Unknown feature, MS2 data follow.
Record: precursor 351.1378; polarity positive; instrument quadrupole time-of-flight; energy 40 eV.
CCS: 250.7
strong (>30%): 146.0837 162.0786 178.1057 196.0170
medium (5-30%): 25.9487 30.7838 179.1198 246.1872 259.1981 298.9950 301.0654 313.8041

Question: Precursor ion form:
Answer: [M+H]+
Question: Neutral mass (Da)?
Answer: 350.1300
Question: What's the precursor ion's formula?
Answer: C17H23N2O4S+
Question: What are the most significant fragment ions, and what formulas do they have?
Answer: 162.0786 C9H10N2O+, 146.0837 C9H10N2+
Question: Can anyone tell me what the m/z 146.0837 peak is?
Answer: C9H10N2+
Question: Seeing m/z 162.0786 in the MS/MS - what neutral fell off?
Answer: C8H13O3S
Question: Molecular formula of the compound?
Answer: C17H22N2O4S
Question: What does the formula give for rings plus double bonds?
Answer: 8
Question: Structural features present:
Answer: methoxy, benzene ring
Question: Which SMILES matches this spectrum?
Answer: COc1ccc(C)cc1Cc1noc(CC2CCCS(=O)(=O)C2)n1
Question: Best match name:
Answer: 3-({3-[(2-methoxy-5-methylphenyl)methyl]-1,2,4-oxadiazol-5-yl}methyl)-1lambda6-thiane-1,1-dione
